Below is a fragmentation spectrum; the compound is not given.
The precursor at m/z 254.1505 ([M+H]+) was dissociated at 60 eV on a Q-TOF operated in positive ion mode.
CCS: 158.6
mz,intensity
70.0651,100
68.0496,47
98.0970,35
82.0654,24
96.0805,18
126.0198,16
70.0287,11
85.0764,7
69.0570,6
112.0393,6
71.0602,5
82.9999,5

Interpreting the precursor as [M+H]+ gives M = 254.1505 - 1.0073, i.e. 253.1432 Da.
Considering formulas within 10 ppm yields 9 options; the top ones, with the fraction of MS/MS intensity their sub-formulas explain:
C12H19N3O3 +2.3 ppm, 100%
C10H21F2N3S +3.2 ppm, 92%
C10H16FN7 -7.5 ppm, 96%
C12H19F4N -8.4 ppm, 86%
Peak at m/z 82.9999: consistent with C3HNO2+ from C12H19N3O3, impossible for C10H16FN7.
C12H19N3O3 explains the most fragment signal, so it is taken as the formula (+2.3 ppm, 5 rings plus double bonds).
Interpretation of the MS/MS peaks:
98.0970 C6H12N+, loss of C6H8N2O3
96.0805 C6H10N+, loss of C6H10N2O3
82.0654 C5H8N+, loss of C7H12N2O3
70.0651 C4H8N+, loss of C8H12N2O3; pyrrolinium (proline/pyrrolidine immonium)
68.0496 C4H6N+, loss of C8H14N2O3
These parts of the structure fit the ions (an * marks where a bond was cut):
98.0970 *C1CCN(CC)C1
96.0805 *C1CCN(CC)C1
82.0654 *CN1CCC(*)C1
68.0496 *C1CCN(*)C1
Our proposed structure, C1(N(C)C(=O)c2cc(OC)no2)CCN(CC)C1, matches the formula C12H19N3O3.
